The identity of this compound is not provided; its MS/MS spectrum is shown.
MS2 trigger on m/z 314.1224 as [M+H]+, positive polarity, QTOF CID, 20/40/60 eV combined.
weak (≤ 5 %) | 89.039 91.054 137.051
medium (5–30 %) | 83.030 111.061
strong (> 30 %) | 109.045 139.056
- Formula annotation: C15H20FNO3S
- Output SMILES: COc1ccc(F)cc1CS(=O)CC(=O)NC1CCCC1
